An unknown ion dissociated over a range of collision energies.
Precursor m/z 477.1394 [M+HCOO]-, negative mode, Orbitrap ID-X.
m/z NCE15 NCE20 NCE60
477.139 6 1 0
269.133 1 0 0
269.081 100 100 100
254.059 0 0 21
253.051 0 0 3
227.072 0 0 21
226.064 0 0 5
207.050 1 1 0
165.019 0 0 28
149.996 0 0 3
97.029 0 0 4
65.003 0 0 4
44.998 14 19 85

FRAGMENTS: 269.081 C16H13O4-; 254.059 C15H10O4-; 227.072 C14H11O3-; 165.019 C8H5O4-; 44.998 CHO2-
FORMULA: C22H24O9
SMILES: COc1cc(OC2OC(CO)C(O)C(O)C2O)cc2c1C(=O)CC(c1ccccc1)O2
NAME: 5-MethoxyPinocembroside
